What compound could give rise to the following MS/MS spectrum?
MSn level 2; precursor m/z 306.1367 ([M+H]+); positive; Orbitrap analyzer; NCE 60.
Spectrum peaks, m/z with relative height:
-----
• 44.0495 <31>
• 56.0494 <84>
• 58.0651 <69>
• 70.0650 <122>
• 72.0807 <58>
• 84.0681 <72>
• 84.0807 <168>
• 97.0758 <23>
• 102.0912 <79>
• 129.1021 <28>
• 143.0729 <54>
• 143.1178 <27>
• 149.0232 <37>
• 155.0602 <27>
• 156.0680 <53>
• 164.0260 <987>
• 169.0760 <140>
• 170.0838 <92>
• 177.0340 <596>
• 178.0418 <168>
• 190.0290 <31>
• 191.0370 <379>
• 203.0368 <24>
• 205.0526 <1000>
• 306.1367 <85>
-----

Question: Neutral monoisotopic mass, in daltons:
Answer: 305.1295
Question: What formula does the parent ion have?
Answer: C16H21ClN3O+
Question: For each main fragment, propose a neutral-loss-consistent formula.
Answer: 205.0526 C11H10ClN2+, 191.0370 C10H8ClN2+, 170.0838 C11H10N2+, 169.0760 C11H9N2+, 164.0260 C9H7ClN+, 84.0807 C5H10N+, 70.0650 C4H8N+, 56.0494 C3H6N+
Question: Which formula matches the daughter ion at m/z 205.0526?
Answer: C11H10ClN2+
Question: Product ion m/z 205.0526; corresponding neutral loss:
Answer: C5H11NO
Question: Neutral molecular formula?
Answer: C16H20ClN3O
Question: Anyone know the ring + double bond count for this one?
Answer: 8
Question: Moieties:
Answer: alcohol; tertiary amine; aniline nitrogen; benzene ring; pyridine; piperazine; aryl chloride
Question: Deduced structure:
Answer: OCCCN1CCN(c2ccnc3cc(Cl)ccc23)CC1
